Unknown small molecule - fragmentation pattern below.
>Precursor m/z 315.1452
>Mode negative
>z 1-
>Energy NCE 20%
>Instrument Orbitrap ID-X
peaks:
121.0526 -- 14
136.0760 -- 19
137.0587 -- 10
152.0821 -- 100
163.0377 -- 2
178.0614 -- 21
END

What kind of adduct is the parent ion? [M-H]-. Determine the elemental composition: C16H20N4O3. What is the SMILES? c1cc(OC)cc(C)c1NC(=O)Nc1c(C)nc(OC)nc1C. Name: 1-(4-methoxy-2-methylphenyl)-3-(2-methoxy-4,6-dimethylpyrimidin-5-yl)urea.
